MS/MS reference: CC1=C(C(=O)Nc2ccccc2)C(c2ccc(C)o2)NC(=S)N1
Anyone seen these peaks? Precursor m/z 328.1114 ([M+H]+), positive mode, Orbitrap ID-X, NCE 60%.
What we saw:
dominant [above 30% of base peak]: 218.093
intermediate [5-30%]: 203.069 [C10H9N3O2+], 202.061, 174.066
minor [below 5%]: 187.074, 154.061, 123.026
